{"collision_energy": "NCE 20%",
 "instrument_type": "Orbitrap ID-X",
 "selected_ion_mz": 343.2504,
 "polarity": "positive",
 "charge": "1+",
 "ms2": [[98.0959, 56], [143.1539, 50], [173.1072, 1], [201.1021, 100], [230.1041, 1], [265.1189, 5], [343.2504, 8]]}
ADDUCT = [M+H]+
FORMULA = C20H30N4O
FRAGMENTS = 201.1021 C12H13N2O+, 143.1539 C8H19N2+, 98.0959 C6H12N+
RDBE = 8
GROUPS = amide, tertiary amine, benzene ring, piperidine, imidazole
SMILES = CN(C)CC1CCN(C(=O)C(C)(C)Cc2nc3ccccc3[nH]2)CC1
